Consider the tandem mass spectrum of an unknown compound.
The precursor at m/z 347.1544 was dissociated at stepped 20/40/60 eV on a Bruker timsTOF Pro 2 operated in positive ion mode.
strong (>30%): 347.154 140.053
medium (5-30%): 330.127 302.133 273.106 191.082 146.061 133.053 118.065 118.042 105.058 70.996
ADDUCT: [M+H]+
NEUTRAL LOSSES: H3N (ammonia) to 330.127
FORMULA: C17H22N4O2S
SMILES: CC(C)c1nc(CNCc2ccc(C(=O)NCC(N)=O)cc2)cs1
